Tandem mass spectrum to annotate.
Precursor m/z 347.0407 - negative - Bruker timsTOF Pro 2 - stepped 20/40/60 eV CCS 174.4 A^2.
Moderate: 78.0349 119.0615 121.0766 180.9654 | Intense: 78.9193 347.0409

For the [M-H]- case the neutral comes to 347.0407 + 1.0073 = 348.0480 Da.
The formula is C16H17BrN2O2 (+1.8 ppm, RDBE 9).
Major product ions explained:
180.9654 C8H6Br-, loss of C8H10N2O2
121.0766 C7H9N2-, loss of C9H7BrO2
119.0615 C7H7N2-, loss of C9H9BrO2
78.9193 Br-, loss of C16H16N2O2; bromide
78.0349 C5H4N-, loss of C11H12BrNO2
Compound: CN(CCc1ccc(Br)cc1)Cc1ncccc1C(=O)O; Formula: C16H17BrN2O2
